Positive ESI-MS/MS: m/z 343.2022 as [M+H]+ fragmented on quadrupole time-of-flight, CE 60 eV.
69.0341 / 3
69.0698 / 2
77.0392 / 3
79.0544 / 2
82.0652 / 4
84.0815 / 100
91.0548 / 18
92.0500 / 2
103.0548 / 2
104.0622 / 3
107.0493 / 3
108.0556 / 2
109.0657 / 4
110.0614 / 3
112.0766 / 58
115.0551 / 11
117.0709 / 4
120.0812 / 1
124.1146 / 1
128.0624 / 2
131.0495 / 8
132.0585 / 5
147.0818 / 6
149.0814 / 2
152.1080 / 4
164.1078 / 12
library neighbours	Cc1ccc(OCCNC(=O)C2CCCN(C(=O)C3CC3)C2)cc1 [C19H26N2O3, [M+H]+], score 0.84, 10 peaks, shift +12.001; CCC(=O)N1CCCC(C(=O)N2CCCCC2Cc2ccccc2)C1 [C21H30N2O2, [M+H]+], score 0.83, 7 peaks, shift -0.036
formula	C20H26N2O3
precursor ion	C20H27N2O3+
smiles	COc1cccc(C2(NC(=O)C3CCCN(C(=O)C4CC4)C3)CC2)c1
